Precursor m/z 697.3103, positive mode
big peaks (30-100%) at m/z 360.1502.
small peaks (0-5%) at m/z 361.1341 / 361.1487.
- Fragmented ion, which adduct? [2M+Na]+
- Which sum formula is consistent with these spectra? C17H21F2N3O2
- Instrument: Bruker timsTOF Pro 2
- Energy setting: 20 eV
- Collision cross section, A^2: 252.7
